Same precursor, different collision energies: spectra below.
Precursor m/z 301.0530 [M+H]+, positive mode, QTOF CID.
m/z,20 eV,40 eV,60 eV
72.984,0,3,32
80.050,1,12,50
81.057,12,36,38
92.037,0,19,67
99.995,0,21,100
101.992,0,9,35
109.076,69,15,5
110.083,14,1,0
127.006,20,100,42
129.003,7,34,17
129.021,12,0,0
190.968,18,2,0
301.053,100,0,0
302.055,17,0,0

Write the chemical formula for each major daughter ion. 190.968 C5H4ClN2O2S+; 129.021 C5H6ClN2+; 127.006 C5H4ClN2+; 109.076 C6H9N2+; 92.037 C5H4N2+; 81.057 C5H7N+; 80.050 C5H6N+
Identify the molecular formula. C11H13ClN4O2S
Give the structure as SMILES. Nc1ncc(Cl)cc1S(=O)(=O)NCCn1cccc1
